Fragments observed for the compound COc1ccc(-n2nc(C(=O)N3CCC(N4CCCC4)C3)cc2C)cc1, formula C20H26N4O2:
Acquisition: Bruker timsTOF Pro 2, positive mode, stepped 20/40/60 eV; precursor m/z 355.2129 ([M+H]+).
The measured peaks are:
119.050 ... 6, 131.037 ... 4,
146.060 ... 28, 172.064 ... 16,
174.055 ... 4, 184.064 ... 12,
187.087 ... 3, 200.058 ... 15,
215.082 ... 100, 284.140 ... 13,
327.183 ... 6, 355.214 ... 88
